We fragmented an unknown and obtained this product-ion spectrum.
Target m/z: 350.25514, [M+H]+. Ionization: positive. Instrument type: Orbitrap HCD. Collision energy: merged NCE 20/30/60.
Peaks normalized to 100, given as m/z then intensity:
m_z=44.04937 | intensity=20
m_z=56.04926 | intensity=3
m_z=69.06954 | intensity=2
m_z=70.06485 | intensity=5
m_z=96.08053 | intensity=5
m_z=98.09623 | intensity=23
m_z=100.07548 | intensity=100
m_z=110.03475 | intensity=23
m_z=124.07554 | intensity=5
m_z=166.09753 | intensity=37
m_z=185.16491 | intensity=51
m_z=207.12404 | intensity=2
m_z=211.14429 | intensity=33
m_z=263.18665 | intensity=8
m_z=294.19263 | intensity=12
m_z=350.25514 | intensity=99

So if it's [M+H]+, the molecule itself is 350.25514 - 1.0073 = 349.2479 Da.
For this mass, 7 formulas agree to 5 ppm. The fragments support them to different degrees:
C18H31N5O2 +0.3 ppm, 100%
C13H32ClN9 +2.7 ppm, 53%
C15H32FN5O3 -3.0 ppm, 63%
C16H36N3O3P -4.5 ppm, 67%
C17H36ClN3O2 -5.0 ppm, 62%
C18H31N5O2 accounts for m/z 207.12404 as C10H15N4O+, something the runner-up C16H36N3O3P cannot do.
Fragment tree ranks C18H31N5O2 first (+0.3 ppm, RDBE 6).
Sub-formulas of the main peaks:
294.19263 C14H24N5O2+, loss of butene (C4H8)
263.18665 C14H23N4O+, loss of morpholine (C4H9NO)
211.14429 C11H19N2O2+, loss of C7H13N3
185.16491 C10H21N2O+, loss of C8H11N3O
166.09753 C8H12N3O+, loss of C10H20N2O
110.03475 C4H4N3O+, loss of C14H28N2O
100.07548 C5H10NO+, loss of C13H22N4O; methylene-morpholinium
98.09623 C6H12N+, loss of C12H20N4O2
44.04937 C2H6N+, loss of C16H26N4O2
Compound: CC(C)(C)n1cc(NC(=O)N2CCCC(CN3CCOCC3)C2)cn1; Formula: C18H31N5O2
